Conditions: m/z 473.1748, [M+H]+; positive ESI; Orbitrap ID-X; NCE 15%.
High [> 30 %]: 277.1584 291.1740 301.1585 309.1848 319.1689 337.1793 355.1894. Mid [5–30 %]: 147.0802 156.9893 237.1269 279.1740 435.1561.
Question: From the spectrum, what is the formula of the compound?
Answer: C22H30FO8P
Question: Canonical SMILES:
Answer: C1(O)(C(=O)COP(=O)(O)O)C(C)CC2C3CCC4=CC(=O)C=CC4(C)C3(F)C(O)CC21C
